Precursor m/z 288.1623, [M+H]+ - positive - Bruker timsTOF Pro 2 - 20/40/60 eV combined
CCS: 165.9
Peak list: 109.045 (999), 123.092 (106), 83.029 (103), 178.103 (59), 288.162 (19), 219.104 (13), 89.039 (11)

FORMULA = C15H18FN5
SMILES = Fc1ccc(CN(Cc2nnnn2C2CC2)C2CC2)cc1
